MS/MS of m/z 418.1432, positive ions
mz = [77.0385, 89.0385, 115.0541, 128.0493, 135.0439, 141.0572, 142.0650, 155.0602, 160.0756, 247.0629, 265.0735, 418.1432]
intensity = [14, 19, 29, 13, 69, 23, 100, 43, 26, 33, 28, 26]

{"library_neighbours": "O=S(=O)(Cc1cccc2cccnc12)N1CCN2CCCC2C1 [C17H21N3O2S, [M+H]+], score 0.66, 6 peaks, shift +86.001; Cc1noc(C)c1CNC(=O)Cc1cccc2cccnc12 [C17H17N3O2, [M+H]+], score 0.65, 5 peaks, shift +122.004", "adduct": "[M+H]+", "formula": "C23H20ClN5O", "precursor_ion": "C23H21ClN5O+", "fragments": "247.0629 C13H12ClN2O+, 155.0602 C10H7N2+, 89.0385 C7H5+", "diagnostic_ions": "77.0385 = phenyl", "groups": "amide, benzene ring, pyridine, pyrazole, aryl chloride", "name": "3-[(4-chloro-3,5-dimethyl-1H-pyrazol-1-yl)methyl]-N'-(8-quinolinylmethylene)benzohydrazide", "smiles": "Cc1nn(Cc2cccc(C(=O)NN=Cc3cccc4cccnc34)c2)c(C)c1Cl", "instrument": "Orbitrap ID-X, MSn scans merged into one pseudo-MS2", "collision_energy": "NCE 20/40/45/60 merged"}
